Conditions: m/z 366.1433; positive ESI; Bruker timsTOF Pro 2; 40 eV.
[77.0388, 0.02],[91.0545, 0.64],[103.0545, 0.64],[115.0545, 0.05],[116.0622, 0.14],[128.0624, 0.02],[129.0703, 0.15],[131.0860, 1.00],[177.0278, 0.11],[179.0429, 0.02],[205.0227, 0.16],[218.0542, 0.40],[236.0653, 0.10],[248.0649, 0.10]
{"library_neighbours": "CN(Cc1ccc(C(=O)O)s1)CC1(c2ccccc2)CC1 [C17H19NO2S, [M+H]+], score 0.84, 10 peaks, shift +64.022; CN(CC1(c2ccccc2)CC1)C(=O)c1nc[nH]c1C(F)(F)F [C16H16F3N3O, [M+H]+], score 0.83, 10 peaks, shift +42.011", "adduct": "[M+H]+", "neutral_mass": "365.1351", "formula": "C18H18F3N3O2", "fragments": "248.0649 C9H9F3N3O2+; 218.0542 C8H7F3N3O+; 205.0227 C7H4F3N2O2+; 177.0278 C6H4F3N2O+; 131.0860 C10H11+; 129.0703 C10H9+; 103.0545 C8H7+; 91.0545 C7H7+", "smiles": "CN(CC1(c2ccccc2)CC1)C(=O)c1ccc(OCC(F)(F)F)nn1"}
